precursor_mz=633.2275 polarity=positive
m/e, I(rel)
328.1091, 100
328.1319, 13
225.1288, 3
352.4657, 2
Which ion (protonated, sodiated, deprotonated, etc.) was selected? [2M+Na]+. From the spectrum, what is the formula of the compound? C15H19N3O2S. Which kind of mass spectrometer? Bruker timsTOF Pro 2. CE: 20/40/60 eV combined. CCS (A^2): 242.5.
